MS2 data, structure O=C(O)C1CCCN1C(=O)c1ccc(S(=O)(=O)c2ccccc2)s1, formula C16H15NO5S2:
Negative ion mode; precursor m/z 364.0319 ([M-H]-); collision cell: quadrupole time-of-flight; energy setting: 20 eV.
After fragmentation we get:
141.0016 56
178.0329 100
222.9884 7
320.0409 7
364.0326 16
Ion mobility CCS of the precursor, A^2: 180.8
